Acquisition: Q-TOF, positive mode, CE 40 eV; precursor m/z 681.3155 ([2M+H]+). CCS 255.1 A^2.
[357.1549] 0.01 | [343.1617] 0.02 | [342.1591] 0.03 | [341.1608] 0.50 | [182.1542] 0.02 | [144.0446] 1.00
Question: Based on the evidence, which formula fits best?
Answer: C18H20N4O3
Question: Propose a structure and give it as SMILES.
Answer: CC(C)c1nnc(C2CN(C(=O)c3ccc4cc[nH]c4c3)CCO2)o1
